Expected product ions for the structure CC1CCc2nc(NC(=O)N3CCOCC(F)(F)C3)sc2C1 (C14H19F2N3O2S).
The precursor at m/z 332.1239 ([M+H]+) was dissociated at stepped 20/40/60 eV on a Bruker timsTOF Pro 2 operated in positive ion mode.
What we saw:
high (> 30 %)	195.0591 332.1246
mid (5–30 %)	120.0260 153.0120
low (≤ 5 %)	138.9965
Ion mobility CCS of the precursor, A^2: 174.8
